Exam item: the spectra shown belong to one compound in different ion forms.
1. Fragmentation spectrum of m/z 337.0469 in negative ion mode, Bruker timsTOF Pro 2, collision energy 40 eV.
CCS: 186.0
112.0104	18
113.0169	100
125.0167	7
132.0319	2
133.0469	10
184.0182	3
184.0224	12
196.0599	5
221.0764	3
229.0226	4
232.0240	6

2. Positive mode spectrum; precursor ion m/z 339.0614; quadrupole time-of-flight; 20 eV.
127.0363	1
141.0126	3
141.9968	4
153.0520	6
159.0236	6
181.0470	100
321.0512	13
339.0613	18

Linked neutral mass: 338.0542 from 337.0469 as [M-H]-; 338.0541 from 339.0614 as [M+H]+
Neutral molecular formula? C15H12F2N2O3S
What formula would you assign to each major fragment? from the [M+H]+ precursor, 321.0512 C15H11F2N2O2S+, 181.0470 C10H7F2O+, 153.0520 C9H7F2+
Can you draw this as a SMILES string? O=C(O)c1csc(CNC(=O)C2CC2c2c(F)cccc2F)n1
